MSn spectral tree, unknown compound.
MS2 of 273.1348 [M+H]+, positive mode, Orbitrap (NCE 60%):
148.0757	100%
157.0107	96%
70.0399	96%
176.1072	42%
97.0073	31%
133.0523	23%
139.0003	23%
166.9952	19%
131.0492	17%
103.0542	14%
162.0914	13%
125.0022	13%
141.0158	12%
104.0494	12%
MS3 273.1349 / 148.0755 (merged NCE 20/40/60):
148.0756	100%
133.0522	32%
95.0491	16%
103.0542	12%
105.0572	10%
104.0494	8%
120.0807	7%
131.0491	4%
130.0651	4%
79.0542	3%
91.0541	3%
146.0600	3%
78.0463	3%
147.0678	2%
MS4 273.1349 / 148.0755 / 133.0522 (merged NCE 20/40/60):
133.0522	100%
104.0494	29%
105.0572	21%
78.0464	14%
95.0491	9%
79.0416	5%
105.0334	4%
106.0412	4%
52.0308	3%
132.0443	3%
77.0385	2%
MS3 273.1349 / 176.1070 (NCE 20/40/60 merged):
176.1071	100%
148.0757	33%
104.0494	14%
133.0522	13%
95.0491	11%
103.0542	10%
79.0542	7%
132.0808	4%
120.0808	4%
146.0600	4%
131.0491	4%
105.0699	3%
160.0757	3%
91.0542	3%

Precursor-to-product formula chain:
C14H17N4O2+, minus C5H7N3O gives C9H10NO+, minus CH3 gives C8H7NO+
C14H17N4O2+, minus C3H3N3O gives C11H14NO+
formula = C14H16N4O2
smiles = CC(C(=O)N1CCCc2cccc(O)c21)n1cncn1
